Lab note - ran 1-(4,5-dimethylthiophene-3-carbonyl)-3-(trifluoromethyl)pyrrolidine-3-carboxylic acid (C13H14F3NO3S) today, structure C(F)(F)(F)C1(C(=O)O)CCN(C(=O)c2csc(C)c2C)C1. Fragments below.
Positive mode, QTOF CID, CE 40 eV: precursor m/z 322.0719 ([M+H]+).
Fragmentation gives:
strong (>30%): 139.022 146.042
medium (5-30%): 111.027 118.047 137.021 138.053
weak (<5%): 109.027 210.038
CCS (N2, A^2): 165.2
